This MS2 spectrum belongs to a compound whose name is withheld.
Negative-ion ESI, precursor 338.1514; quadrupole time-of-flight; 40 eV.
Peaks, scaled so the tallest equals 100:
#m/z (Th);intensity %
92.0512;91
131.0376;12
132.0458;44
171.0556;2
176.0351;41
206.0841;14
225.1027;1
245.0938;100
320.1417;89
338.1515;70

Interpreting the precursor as [M-H]- gives M = 338.1514 + 1.0073, i.e. 339.1587 Da.
45 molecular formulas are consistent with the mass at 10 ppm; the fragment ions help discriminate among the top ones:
C12H21N9OS -0.9 ppm, 100%
C19H21N3O3 +1.1 ppm, 100%
C16H22FN3O4 -2.2 ppm, 100%
C17H26NO4P -3.7 ppm, 100%
Rather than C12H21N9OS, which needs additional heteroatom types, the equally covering C19H21N3O3 is selected (+1.1 ppm, RDBE 11).
Peak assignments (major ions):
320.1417 C19H18N3O2-, loss of water (H2O)
245.0938 C13H13N2O3-, loss of C6H7N
132.0458 C8H6NO-, loss of C11H14N2O2
131.0376 C8H5NO-, loss of C11H15N2O2
92.0512 C6H6N-, loss of C13H14N2O3
Putative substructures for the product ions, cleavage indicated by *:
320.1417 *CCN(CC*)C(=O)c1ccc(C)c(NC(=O)c2cncc(C)c2)c1
245.0938 *C(=O)Nc1cc(C(=O)N2CCOCC2)ccc1C
92.0512 *c1cncc(C)c1
Final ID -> Cc1cncc(C(=O)Nc2cc(C(=O)N3CCOCC3)ccc2C)c1 | C19H21N3O3
